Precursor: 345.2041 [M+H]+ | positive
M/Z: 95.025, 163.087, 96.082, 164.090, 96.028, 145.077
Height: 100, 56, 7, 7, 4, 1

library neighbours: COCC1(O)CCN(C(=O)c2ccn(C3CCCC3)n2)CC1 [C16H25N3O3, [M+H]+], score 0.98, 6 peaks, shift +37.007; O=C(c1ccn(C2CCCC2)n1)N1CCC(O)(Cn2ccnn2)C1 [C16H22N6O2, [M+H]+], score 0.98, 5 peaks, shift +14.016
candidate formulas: C17H24N6O2 (+2.2 ppm), C25H25F (+8.1 ppm), C17H26F6 (+8.6 ppm), C18H29FO5 (-8.9 ppm); 38 CHNOPSFCl formulas within 10 ppm
formula: C17H24N6O2
fragments: 163.087 C9H11N2O+; 96.082 C6H10N+; 95.025 C4H3N2O+
smiles: O=C(c1ccn(C2CCCC2)n1)N1CCCC(O)(Cn2ccnn2)C1
instrument: Bruker timsTOF Pro 2
collision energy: 40 eV
ccs: 180.7
